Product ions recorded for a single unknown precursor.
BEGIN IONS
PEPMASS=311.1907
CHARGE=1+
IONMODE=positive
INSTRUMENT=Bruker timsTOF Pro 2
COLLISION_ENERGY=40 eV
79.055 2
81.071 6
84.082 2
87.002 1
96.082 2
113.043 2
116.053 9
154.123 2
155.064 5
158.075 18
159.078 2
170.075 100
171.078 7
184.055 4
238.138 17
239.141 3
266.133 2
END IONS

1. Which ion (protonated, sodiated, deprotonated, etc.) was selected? [M+H]+
2. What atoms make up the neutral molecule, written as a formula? C15H26N4OS
3. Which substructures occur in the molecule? amide; aniline nitrogen
4. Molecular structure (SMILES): CC(C)(C)c1nsc(NCC2(C(=O)N(C)C)CCCC2)n1
5. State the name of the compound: 1-{[(3-tert-butyl-1,2,4-thiadiazol-5-yl)amino]methyl}-N,N-dimethylcyclopentane-1-carboxamide
